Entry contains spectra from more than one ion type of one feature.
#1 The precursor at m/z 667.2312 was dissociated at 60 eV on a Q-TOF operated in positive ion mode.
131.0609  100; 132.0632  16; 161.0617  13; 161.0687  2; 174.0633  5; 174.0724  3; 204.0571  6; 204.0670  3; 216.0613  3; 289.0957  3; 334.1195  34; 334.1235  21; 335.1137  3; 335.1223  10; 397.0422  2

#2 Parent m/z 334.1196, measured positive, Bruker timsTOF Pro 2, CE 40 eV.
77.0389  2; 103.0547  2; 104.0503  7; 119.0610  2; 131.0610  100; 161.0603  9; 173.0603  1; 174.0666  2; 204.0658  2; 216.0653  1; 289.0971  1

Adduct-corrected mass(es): 333.1120 from 667.2312 as [2M+H]+; 333.1123 from 334.1196 as [M+H]+.
Question: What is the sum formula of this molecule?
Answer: C19H15N3O3
Question: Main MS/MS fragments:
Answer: from the [2M+H]+ precursor, 334.1195 C19H16N3O3+; 131.0609 C8H7N2+
Question: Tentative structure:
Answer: Cc1ccc2oc(C(=O)NCc3nc4ccccc4[nH]3)cc(=O)c2c1
